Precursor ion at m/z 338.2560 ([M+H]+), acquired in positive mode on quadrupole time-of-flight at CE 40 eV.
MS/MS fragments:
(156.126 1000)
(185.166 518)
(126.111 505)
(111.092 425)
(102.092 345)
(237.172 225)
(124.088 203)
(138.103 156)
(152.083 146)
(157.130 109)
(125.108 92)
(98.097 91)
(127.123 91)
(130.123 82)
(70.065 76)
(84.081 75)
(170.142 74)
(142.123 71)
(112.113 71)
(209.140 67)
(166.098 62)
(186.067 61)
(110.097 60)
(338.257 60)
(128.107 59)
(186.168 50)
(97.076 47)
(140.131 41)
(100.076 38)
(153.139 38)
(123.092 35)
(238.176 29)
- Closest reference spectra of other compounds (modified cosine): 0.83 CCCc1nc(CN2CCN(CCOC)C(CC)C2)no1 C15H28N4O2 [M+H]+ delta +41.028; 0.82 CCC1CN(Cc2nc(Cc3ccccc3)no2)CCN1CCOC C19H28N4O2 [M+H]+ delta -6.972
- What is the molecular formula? C17H31N5O2
- Note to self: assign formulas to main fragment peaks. 237.172 C12H21N4O+; 185.166 C10H21N2O+; 152.083 C7H10N3O+; 138.103 C7H12N3+; 125.108 C7H13N2+; 124.088 C6H10N3+; 111.092 C6H11N2+; 102.092 C5H12NO+
- Sum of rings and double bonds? 5
- What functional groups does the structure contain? amide; methoxy; tertiary amine; piperazine; pyrazole
- Give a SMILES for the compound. CCC1CN(CC(=O)Nc2c(C)nn(C)c2C)CCN1CCOC
